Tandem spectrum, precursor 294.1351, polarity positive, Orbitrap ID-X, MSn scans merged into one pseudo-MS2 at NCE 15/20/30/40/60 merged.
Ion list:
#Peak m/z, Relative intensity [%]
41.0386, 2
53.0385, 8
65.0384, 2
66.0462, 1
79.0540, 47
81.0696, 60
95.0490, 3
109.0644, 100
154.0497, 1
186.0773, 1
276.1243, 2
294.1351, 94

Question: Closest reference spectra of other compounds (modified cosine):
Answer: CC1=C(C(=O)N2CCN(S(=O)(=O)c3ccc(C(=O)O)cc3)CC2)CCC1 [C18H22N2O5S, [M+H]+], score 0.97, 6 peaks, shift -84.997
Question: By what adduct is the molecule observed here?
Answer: [M+H]+
Question: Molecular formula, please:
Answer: C16H15N5O
Question: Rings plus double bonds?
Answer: 12
Question: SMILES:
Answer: CC1=C(C(=O)Nc2cnn(-c3ncccc3C#N)c2)CCC1
